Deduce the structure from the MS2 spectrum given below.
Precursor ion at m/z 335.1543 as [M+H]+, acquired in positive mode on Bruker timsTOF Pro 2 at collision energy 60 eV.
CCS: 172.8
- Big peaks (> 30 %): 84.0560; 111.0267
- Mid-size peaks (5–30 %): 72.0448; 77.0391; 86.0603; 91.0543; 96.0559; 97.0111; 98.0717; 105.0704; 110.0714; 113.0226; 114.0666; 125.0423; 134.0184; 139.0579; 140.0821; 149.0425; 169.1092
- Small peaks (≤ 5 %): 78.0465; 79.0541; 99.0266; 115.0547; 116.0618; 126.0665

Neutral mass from [M+H]+: 335.1543 - 1.0073 = 334.1470 Da.
There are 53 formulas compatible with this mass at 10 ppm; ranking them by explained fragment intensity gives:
C16H22N4O2S +2.0 ppm, 100%
C13H23FN4O3S -1.4 ppm, 99%
C9H19FN10OS +6.6 ppm, 99%
C13H20F2N4O4 +5.3 ppm, 94%
C12H22N4O7 -5.5 ppm, 91%
C16H22N4O2S explains the most fragment signal, so it is taken as the formula (+2.0 ppm, 8 rings plus double bonds).
Assigned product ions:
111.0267 C6H7S+, loss of C10H16N4O2
98.0717 C4H8N3+, loss of C12H15NO2S
96.0559 C4H6N3+, loss of C12H17NO2S
86.0603 C4H8NO+, loss of C12H15N3OS
84.0560 C3H6N3+, loss of C13H17NO2S
Observed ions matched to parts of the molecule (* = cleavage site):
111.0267 *Cc1ccc(C)s1
98.0717 *C(*)c1nncn1C
96.0559 *C(*)c1nncn1C
86.0603 *C1CN(*)CCO1
The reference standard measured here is 1-[2-(4-methyl-4H-1,2,4-triazol-3-yl)morpholin-4-yl]-4-(5-methylthiophen-2-yl)butan-1-one, C16H22N4O2S, C1(c2nncn2C)CN(C(=O)CCCc2ccc(C)s2)CCO1.
